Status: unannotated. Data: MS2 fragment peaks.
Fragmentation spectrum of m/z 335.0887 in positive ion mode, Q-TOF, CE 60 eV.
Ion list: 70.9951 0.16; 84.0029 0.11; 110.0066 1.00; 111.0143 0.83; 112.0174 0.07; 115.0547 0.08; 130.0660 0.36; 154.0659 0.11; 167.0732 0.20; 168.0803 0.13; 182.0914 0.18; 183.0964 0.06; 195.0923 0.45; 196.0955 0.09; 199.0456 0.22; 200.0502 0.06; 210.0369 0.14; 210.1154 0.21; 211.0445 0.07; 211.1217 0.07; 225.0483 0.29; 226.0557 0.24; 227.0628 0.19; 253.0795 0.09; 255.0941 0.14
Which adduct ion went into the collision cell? [M+H]+
Candidate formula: C16H18N2O2S2
SMILES: C#Cc1cccc(N(CC)Cc2csc(CS(C)(=O)=O)n2)c1
Putative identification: N-ethyl-3-ethynyl-N-{[2-(methanesulfonylmethyl)-1,3-thiazol-4-yl]methyl}aniline
